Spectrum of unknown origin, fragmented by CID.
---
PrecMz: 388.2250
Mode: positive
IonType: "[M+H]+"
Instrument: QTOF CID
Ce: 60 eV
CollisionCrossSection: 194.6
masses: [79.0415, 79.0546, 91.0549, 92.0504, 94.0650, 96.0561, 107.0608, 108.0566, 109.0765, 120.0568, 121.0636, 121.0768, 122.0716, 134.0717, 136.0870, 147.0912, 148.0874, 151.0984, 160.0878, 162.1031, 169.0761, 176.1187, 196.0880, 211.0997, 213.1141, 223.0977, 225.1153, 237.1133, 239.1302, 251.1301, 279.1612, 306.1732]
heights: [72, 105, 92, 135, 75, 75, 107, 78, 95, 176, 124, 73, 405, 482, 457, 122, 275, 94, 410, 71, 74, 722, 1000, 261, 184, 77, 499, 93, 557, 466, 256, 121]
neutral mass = 387.2171
precursor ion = C22H26N7+
formula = C22H25N7
smiles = c1cncc(-c2nc3c(c(N4CCCC(c5nncn5C5CC5)C4)n2)CCC3)c1
